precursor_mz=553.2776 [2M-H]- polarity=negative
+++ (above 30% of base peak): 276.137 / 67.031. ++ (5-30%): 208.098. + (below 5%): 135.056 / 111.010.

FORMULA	C14H19N3O3
FRAGMENTS	276.137 C14H18N3O3-; 208.098 C11H14NO3-; 135.056 C7H7N2O-; 67.031 C3H3N2-
NAME	2-[3-(1H-imidazol-1-yl)-4-methylpiperidine-1-carbonyl]cyclopropane-1-carboxylic acid
SMILES	CC1CCN(C(=O)C2CC2C(=O)O)CC1n1ccnc1
INSTRUMENT	Bruker timsTOF Pro 2
COLLISION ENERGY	60 eV
CCS	224.7
